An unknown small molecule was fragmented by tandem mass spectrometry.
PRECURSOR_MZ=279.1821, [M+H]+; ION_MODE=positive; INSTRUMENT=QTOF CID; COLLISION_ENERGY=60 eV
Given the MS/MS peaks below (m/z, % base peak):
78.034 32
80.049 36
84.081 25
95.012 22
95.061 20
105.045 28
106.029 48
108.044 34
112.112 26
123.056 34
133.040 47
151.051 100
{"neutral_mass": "278.1743", "precursor_ion": "C14H23N4O2+", "fragments": "151.051 C7H7N2O2+, 133.040 C7H5N2O+, 123.056 C6H7N2O+, 108.044 C6H6NO+, 106.029 C6H4NO+, 105.045 C6H5N2+, 80.049 C5H6N+, 78.034 C5H4N+", "diagnostic_ions": "84.081 = tetrahydropyridinium (piperidine type)", "formula": "C14H22N4O2", "rdbe": "6", "groups": "amide; primary amine; piperidine", "smiles": "CC(N)C1CCCCN1C(=O)c1cc(C(N)=O)cn1C"}
